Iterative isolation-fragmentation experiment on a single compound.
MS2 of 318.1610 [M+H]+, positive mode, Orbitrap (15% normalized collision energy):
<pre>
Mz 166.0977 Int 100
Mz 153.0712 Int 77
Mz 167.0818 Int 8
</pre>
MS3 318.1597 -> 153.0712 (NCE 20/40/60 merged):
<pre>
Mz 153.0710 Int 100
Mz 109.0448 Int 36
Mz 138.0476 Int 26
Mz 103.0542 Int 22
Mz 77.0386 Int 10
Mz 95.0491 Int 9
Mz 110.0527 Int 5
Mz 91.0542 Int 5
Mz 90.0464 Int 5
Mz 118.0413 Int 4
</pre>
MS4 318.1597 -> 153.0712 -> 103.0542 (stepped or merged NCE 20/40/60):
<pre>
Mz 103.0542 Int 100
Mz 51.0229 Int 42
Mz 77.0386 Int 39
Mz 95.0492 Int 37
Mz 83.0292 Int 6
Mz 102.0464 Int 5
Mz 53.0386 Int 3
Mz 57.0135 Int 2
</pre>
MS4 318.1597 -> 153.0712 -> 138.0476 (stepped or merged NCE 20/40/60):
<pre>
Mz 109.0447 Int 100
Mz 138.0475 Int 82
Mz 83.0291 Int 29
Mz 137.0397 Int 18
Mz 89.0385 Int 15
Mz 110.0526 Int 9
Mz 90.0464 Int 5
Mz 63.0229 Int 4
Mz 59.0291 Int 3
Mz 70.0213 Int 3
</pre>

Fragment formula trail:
C17H21FN3O2+ -(C8H11N3O)-> C9H10FO+ -(CH3FO)-> C8H7+
C17H21FN3O2+ -(C8H11N3O)-> C9H10FO+ -(CH3)-> C8H7FO+
1. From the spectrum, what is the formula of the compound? C17H20FN3O2
2. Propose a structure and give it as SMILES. COc1ccc(C(C)NC(=O)c2cn3c(n2)CCCC3)cc1F
